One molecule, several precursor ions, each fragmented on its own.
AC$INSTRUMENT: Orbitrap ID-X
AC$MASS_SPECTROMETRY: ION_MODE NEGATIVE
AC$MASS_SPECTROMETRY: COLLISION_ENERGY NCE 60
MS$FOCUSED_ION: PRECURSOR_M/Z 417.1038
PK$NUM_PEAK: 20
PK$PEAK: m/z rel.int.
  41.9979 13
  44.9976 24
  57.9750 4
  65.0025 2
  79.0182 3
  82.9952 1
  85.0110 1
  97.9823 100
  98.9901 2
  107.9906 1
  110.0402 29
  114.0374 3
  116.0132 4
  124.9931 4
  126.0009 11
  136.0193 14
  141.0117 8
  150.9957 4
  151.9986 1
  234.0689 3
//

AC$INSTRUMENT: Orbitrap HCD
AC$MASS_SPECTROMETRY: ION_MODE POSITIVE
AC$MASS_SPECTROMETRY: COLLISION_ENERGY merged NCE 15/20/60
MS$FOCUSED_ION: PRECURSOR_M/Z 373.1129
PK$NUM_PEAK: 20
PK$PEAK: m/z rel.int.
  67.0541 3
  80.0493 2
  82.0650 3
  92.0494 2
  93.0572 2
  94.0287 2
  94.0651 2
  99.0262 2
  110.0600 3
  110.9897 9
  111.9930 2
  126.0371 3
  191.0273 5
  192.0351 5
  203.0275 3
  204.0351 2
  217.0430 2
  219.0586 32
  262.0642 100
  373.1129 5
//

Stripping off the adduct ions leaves 372.1056 from 417.1038 as [M+HCOO]-; 372.1056 from 373.1129 as [M+H]+.
{"formula": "C18H17FN4O2S", "fragments": "from the [M+HCOO]- precursor, 41.9979 CNO-", "smiles": "O=C(Nc1ccc(F)cc1)N1CCC(c2nnc(-c3ccco3)s2)CC1"}
